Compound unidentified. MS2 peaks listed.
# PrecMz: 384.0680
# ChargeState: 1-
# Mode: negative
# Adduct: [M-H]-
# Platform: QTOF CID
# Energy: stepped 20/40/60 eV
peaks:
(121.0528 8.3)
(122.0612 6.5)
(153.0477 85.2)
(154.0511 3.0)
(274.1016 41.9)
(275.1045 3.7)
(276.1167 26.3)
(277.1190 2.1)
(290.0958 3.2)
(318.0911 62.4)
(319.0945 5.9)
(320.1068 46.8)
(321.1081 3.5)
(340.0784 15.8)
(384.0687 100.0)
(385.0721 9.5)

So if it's [M-H]-, the molecule itself is 384.0680 + 1.0073 = 385.0753 Da.
Even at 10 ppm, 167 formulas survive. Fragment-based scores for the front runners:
C17H20ClNO5S +0.5 ppm, 90%
C12H17F2N3O7S -0.7 ppm, 89%
C14H22F2NO3PS2 +1.6 ppm, 85%
Equally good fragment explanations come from C17H20ClNO5S and C12H17F2N3O7S. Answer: C17H20ClNO5S, with +0.5 ppm error and RDBE 8.
Fragment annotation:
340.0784 C16H19ClNO3S-, loss of carbon dioxide (CO2)
320.1068 C17H19ClNO3-, loss of sulfur dioxide (O2S)
318.0911 C17H17ClNO3-, loss of H2O2S
290.0958 C16H17ClNO2-, loss of CH2O3S
276.1167 C16H19ClNO-, loss of CO4S
274.1016 C16H17ClNO-, loss of CH2O4S
153.0477 C9H10Cl-, loss of C8H9NO5S
122.0612 C7H8NO-, loss of C10H11ClO4S
It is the C17H20ClNO5S compound drawn as CC(C)(C(=O)N1CC2(C1)C(C(=O)O)CCS2(=O)=O)c1cccc(Cl)c1.
